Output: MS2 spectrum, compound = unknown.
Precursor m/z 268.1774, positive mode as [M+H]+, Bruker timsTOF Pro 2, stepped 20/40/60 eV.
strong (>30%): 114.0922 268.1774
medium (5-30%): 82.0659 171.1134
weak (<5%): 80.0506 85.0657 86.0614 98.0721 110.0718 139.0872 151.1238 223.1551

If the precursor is [M+H]+, then M = 268.1774 - 1.0073 = 267.1701 Da.
10 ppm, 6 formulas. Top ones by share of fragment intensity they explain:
C9H22FN5O3 -2.0 ppm, 70%
C12H21N5O2 +2.2 ppm, 100%
C10H26N3O3P -3.9 ppm, 66%
C11H25NO6 +7.2 ppm, 1%
best_formula=C12H21N5O2 ppm_error=+2.2 rdbe=5
Working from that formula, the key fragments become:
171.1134 C8H15N2O2+, loss of C4H7N3
139.0872 C7H11N2O+, loss of C5H11N3O
114.0922 C6H12NO+, loss of C6H10N4O
98.0721 C4H8N3+, loss of C8H14N2O2
82.0659 C5H8N+, loss of C7H14N4O2
Substructure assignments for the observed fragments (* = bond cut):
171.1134 *CN1CCCC1(COC)C(N)=O
139.0872 *CN1CCCC1(C*)C(N)=O
114.0922 *N1CCCC1(*)COC
98.0721 *c1cnnn1CC
What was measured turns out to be CCn1nncc1CN1CCCC1(COC)C(N)=O, i.e. C12H21N5O2.
